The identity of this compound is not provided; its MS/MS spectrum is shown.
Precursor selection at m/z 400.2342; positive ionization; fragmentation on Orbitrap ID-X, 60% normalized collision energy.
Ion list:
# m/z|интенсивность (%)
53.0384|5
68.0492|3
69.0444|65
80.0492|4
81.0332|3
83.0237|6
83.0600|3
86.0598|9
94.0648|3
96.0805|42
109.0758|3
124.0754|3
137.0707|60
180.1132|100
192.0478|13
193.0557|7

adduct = [M+H]+
formula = C21H29N5O3
smiles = Cc1noc(C2CCN(CC(=O)Nc3ccccc3C(=O)NCC(C)C)CC2)n1
